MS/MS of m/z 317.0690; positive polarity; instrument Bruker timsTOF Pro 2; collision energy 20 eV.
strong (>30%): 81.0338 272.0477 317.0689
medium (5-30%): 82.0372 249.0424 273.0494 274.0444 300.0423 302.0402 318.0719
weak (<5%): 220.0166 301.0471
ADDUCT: [M+H]+
NEUTRAL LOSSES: H3N (ammonia) to 300.0423
FORMULA: C16H13ClN2O3
GROUPS: amide, benzene ring, furan, aryl chloride
SMILES: O=C(Cc1coc(-c2ccc(Cl)cc2)n1)NCc1ccoc1
